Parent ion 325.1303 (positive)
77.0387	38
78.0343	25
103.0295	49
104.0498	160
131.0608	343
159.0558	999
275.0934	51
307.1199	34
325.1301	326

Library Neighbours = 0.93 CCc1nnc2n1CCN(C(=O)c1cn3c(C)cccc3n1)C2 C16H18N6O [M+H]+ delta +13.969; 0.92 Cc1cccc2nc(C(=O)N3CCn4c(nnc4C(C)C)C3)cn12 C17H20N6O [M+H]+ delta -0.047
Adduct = [M+H]+
Formula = C17H16N4O3
Precursor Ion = C17H17N4O3+
Smiles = COC(=O)Nc1ccc(NC(=O)c2cn3c(C)cccc3n2)cc1
Instrument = Bruker timsTOF Pro 2
Collision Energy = 20/40/60 eV combined
Ccs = 173.9
